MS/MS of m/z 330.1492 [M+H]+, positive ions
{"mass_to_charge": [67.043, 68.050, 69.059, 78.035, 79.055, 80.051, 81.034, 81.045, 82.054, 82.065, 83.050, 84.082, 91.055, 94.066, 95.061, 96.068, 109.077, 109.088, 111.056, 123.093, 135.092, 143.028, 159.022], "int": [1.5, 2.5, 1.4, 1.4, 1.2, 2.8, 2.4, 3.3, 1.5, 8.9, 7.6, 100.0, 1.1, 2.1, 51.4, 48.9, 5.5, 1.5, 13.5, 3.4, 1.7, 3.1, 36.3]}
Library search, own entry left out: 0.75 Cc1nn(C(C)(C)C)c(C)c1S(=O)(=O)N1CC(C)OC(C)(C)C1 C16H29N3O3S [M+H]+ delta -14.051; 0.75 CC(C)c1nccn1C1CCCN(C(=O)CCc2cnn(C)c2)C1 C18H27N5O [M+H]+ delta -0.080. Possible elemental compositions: C14H29ClFNS2 (+1.6 ppm), C14H23N3O4S (+3.0 ppm), C12H20FN7OS (-4.5 ppm); 48 CHNOPSFCl formulas within 10 ppm. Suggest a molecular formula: C14H23N3O4S. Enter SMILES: Cc1c(S(=O)(=O)N2CC(C)(C)OC3(CCOC3)C2)cnn1C. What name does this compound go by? 9-[(1,5-dimethyl-1H-pyrazol-4-yl)sulfonyl]-7,7-dimethyl-2,6-dioxa-9-azaspiro[4.5]decane. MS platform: Bruker timsTOF Pro 2. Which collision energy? 60 eV. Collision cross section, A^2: 177.6.
